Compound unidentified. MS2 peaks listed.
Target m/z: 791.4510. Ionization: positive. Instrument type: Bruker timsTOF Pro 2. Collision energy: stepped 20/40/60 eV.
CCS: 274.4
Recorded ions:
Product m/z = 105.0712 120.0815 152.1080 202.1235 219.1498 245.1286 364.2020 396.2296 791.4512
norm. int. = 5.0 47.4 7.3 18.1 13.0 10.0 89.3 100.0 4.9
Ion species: [2M+H]+
Elemental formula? C23H29N3O3
List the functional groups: amide; methoxy; urea; benzene ring; piperidine
Assigned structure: COCc1ccccc1CNC(=O)NCc1ccc(C(=O)N2CCCCC2)cc1
